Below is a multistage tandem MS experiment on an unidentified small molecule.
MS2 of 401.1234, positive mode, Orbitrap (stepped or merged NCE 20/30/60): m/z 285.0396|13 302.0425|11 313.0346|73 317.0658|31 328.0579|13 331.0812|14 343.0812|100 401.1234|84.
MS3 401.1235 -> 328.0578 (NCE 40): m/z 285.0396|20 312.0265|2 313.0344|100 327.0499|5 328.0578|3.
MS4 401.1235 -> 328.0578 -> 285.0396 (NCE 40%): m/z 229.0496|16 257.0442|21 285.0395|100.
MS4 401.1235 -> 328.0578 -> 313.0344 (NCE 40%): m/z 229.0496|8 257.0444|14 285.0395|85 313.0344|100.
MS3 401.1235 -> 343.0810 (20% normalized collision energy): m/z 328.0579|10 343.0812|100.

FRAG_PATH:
C21H21O8+ -(C4H9O)-> C17H12O7+ -(C2H3O)-> C15H9O6+
C21H21O8+ -(C4H9O)-> C17H12O7+ -(CH3)-> C16H9O7+
C21H21O8+ -(C3H6O)-> C18H15O7+
- Which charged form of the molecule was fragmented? [M+H]+
- Identify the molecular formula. C21H20O8
- Annotation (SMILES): C12(C)CCCC(O1)c1c(c(OC)c3oc4ccc(O)c(OC)c4c(=O)c3c1O)O2
